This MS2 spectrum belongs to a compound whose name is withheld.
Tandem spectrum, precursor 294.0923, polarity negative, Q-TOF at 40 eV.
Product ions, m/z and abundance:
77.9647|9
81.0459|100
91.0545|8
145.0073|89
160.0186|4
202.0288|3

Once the [M-H]- adduct is accounted for, M = 294.0923 + 1.0073 = 295.0996 Da.
Searched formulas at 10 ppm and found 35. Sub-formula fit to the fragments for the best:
C13H17N3O3S +1.7 ppm, 100%
C10H18FN3O4S -2.1 ppm, 100%
C11H22NO4PS -3.9 ppm, 100%
C10H21N3O3S2 -9.7 ppm, 100%
Equal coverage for C13H17N3O3S and C10H21N3O3S2 in the MS/MS; the formula we report is C13H17N3O3S (+1.7 ppm, RDBE 7).
The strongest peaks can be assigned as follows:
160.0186 C4H6N3O2S-, loss of C9H10O
145.0073 C4H5N2O2S-, loss of C9H11NO
91.0545 C7H7-, loss of C6H9N3O3S
81.0459 C4H5N2-, loss of C9H11NO3S
77.9647 NO2S-, loss of C13H16N2O
Substructure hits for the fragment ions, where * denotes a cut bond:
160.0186 *NS(=O)(=O)c1cnn(C)c1
145.0073 *S(=O)(=O)c1cnn(C)c1
91.0545 *Cc1ccccc1
81.0459 *c1cnn(C)c1
Confirmed: Cn1cc(S(=O)(=O)NCC(O)Cc2ccccc2)cn1 (C13H17N3O3S).
